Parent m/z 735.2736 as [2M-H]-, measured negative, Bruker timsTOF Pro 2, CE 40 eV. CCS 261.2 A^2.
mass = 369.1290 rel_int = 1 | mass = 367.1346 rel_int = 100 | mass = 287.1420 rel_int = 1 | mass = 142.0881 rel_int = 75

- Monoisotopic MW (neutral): 368.1406
- Formula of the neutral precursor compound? C17H24N2O5S
- Annotation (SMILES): CS(=O)(=O)CC(NC(=O)N1CCCC(CC(=O)O)C1)c1ccccc1
